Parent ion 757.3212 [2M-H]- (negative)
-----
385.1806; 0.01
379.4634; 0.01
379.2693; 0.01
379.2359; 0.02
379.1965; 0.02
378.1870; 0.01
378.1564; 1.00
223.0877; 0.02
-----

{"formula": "C20H21N5O3", "groups": "amide; lactam; benzene ring; pyridine; piperazine; imidazole", "smiles": "C1(=O)NCCN(C(=O)c2cccc(-c3cnc4[nH]c(=O)n(C)c4c3)c2)C1CC", "name": "3-ethyl-4-(3-{1-methyl-2-oxo-1H,2H,3H-imidazo[4,5-b]pyridin-6-yl}benzoyl)piperazin-2-one", "instrument": "Bruker timsTOF Pro 2", "collision_energy": "40 eV", "ccs": "276.1"}
